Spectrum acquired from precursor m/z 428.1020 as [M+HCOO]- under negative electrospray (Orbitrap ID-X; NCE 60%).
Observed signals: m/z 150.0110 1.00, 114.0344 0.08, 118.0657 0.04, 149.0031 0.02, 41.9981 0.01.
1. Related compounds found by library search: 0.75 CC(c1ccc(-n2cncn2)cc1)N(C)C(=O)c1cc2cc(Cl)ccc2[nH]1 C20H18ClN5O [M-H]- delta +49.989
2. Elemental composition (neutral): C20H18ClN3O3
3. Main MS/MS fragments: 150.0110 C8H5ClN-; 118.0657 C8H8N-; 114.0344 C8H4N-
4. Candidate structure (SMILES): CC(NC(=O)c1cc2cc(Cl)ccc2[nH]1)c1cccc(N2CCOC2=O)c1
5. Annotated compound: 5-chloro-N-{1-[3-(2-oxo-1,3-oxazolidin-3-yl)phenyl]ethyl}-1H-indole-2-carboxamide
